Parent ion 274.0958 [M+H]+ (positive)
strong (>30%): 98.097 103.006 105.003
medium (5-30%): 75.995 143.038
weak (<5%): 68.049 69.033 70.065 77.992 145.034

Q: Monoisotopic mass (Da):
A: 273.0880
Q: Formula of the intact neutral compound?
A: C11H16ClN3O3
Q: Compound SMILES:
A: CCC(NC(=O)C(C)(C)n1cc(Cl)cn1)C(=O)O
Q: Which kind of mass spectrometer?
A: Bruker timsTOF Pro 2
Q: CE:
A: 60 eV
Q: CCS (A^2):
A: 158.7
